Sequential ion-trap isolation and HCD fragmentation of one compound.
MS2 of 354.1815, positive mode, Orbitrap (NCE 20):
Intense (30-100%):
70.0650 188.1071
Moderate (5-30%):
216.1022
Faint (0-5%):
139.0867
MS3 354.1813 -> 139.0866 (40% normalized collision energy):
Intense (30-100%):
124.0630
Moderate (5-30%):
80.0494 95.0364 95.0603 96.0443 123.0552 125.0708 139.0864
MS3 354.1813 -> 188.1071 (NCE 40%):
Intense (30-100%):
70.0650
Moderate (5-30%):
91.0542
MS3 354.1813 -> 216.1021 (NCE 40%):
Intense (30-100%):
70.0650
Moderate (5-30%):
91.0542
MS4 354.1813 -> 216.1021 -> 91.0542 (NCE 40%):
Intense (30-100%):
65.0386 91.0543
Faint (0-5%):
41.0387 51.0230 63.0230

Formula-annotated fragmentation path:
C20H24N3O3+ -(C13H13NO2)-> C7H11N2O+
C20H24N3O3+ -(C8H10N2O2)-> C12H14NO+
C20H24N3O3+ -(C7H10N2O)-> C13H14NO2+ -(C6H7NO2)-> C7H7+
Ion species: [M+H]+. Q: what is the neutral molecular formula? C20H23N3O3. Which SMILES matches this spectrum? COc1ccc(N(C)C(=O)C2CCCN2C(=O)Cc2ccccc2)cn1.
